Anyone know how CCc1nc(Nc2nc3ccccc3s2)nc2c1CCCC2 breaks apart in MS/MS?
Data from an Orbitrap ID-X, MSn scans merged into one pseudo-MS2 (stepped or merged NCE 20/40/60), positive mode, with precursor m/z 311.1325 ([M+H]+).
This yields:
[[311.133, 100]|[124.021, 35]|[80.049, 34]|[295.101, 31]|[252.149, 18]|[281.086, 12]|[283.101, 12]|[53.039, 9]]
